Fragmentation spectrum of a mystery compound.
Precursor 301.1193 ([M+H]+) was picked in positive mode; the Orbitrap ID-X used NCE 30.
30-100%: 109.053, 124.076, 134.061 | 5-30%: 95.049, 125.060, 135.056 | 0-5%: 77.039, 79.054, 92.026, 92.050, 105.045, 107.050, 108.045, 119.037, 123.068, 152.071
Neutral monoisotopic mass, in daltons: 300.1110. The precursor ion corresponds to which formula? C16H17N2O4+. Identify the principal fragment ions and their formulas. 134.061 C8H8NO+; 124.076 C7H10NO+; 109.053 C6H7NO+. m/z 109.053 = C6H7NO+. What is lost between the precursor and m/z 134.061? C8H9NO3. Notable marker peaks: 77.039 = phenyl. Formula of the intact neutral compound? C16H16N2O4. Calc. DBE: 10. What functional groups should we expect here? methoxy; benzene ring. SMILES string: COc1ccc(C=NOC(=O)Nc2ccccc2OC)cc1.
